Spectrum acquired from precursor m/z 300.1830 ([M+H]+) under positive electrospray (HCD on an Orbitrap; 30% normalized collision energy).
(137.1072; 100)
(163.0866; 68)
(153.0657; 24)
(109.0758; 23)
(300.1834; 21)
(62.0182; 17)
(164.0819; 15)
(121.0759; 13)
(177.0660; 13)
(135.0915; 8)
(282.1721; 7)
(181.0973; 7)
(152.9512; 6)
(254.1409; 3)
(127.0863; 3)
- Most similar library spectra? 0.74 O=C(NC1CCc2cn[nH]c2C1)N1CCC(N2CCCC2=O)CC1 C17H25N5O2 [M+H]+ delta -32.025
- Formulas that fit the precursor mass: C16H21N5O (+3.7 ppm), C10H23F2N5O3 (-3.9 ppm), C12H26FNO6 (+4.4 ppm); 7 CHNOPSFCl formulas within 5 ppm
- Determine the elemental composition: C16H21N5O
- Note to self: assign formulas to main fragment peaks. 163.0866 C9H11N2O+, 137.1072 C8H13N2+, 109.0758 C6H9N2+
- Groups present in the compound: amide; pyrazole
- Structure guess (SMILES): CCCc1nccnc1NC(=O)c1cc(C2CC2)nn1CC
